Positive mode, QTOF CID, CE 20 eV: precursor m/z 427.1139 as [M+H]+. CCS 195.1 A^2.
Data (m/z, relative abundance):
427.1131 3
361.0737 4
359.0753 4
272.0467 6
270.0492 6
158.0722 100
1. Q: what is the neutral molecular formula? C21H23BrN4O
2. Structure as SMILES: Brc1ccc(C2(CNC(c3cccnc3)c3ncc[nH]3)CCOCC2)cc1
